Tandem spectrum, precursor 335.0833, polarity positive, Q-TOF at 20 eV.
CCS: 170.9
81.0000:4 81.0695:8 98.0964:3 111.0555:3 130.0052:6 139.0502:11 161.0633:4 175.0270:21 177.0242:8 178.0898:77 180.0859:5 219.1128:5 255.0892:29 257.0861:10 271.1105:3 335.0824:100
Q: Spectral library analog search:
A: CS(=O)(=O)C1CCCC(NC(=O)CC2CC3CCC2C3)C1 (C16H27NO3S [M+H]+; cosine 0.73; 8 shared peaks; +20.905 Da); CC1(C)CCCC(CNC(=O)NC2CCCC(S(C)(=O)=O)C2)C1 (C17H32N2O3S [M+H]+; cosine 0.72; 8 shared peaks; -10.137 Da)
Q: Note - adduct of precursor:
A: [M+H]+
Q: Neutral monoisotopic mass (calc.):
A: 334.0754
Q: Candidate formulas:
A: C13H19ClN2O4S (+1.8 ppm), C9H17F2N2O7P (+5.6 ppm), C8H13F3N4O7 (+7.2 ppm); 102 CHNOPSFCl formulas within 10 ppm
Q: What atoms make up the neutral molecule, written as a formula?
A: C13H19ClN2O4S
Q: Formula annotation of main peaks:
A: 255.0892 C12H16ClN2O2+, 178.0898 C7H16NO2S+, 175.0270 C6H8ClN2O2+
Q: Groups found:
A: amide; sulfone; aryl chloride
Q: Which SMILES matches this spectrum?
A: Cc1noc(Cl)c1CC(=O)NC1CCCC(S(C)(=O)=O)C1
